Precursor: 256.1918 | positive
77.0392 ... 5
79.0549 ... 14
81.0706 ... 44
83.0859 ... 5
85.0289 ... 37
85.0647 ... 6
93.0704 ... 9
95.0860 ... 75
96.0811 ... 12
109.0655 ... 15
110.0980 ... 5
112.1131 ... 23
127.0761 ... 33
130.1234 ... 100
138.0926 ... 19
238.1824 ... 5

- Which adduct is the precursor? [M+H]+
- Anyone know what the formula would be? C14H25NO3
- Which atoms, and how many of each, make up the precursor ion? C14H26NO3+
- Peak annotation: 130.1234 C7H16NO+, 95.0860 C7H11+, 81.0706 C6H9+
- Anyone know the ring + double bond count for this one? 3
- Translate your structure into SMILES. CC1CC(CO)CCN1C(=O)CCC1CCCO1
- Instrument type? Bruker timsTOF Pro 2
- CE: 40 eV
- Collision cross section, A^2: 161.0
